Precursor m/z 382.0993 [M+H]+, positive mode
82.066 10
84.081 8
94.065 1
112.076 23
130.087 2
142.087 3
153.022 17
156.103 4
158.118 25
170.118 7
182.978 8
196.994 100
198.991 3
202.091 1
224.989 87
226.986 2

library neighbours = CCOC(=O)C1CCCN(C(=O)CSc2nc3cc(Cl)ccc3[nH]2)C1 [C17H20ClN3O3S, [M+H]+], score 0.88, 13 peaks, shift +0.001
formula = C17H20ClN3O3S
precursor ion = C17H21ClN3O3S+
fragments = 224.989 C9H6ClN2OS+; 196.994 C8H6ClN2S+; 182.978 C7H4ClN2S+; 158.118 C8H16NO2+; 153.022 C7H6ClN2+; 112.076 C6H10NO+; 84.081 C5H10N+; 82.066 C5H8N+
name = ethyl 1-{2-[(6-chloro-1H-1,3-benzodiazol-2-yl)sulfanyl]acetyl}piperidine-4-carboxylate
smiles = CCOC(=O)C1CCN(C(=O)CSc2nc3ccc(Cl)cc3[nH]2)CC1
instrument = Bruker timsTOF Pro 2
collision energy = 40 eV
ccs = 195.3
